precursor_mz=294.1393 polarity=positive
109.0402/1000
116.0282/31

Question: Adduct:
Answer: [M+H]+
Question: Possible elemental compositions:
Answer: C13H19N5OS (+3.4 ppm), C10H23N5OS2 (-8.1 ppm), C14H20N3O2P (+9.2 ppm); 23 CHNOPSFCl formulas within 10 ppm
Question: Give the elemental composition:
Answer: C13H19N5OS
Question: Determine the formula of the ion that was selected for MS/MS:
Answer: C13H20N5OS+
Question: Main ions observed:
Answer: 116.0282 C3H6N3S+, 109.0402 C5H5N2O+
Question: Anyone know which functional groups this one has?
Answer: amide, pyrazole
Question: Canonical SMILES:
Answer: CCC(CC)n1nc(C(=O)Nc2nnc(C)s2)cc1C
Question: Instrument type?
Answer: Bruker timsTOF Pro 2
Question: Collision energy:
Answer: 60 eV
Question: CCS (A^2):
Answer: 171.1
